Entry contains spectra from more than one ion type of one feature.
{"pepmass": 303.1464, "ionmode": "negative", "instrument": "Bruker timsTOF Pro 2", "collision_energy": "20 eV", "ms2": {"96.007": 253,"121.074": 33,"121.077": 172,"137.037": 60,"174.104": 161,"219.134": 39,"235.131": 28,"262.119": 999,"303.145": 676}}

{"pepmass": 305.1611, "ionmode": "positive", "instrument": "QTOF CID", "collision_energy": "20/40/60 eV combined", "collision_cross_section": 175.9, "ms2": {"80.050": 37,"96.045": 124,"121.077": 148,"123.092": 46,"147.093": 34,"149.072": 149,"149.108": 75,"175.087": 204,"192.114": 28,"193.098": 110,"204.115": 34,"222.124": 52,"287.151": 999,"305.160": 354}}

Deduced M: 304.1537 from 303.1464 as [M-H]-, 304.1538 from 305.1611 as [M+H]+.
Which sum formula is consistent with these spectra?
C15H20N4O3
Exercise: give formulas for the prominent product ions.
from the [M+H]+ precursor, 287.151 C15H19N4O2+, 175.087 C10H11N2O+, 149.072 C8H9N2O+, 121.077 C7H9N2+, 96.045 C5H6NO+
Structure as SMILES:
Cc1cc(CNC(=O)c2c3c(nn2C)C(C)OC(C)C3)on1
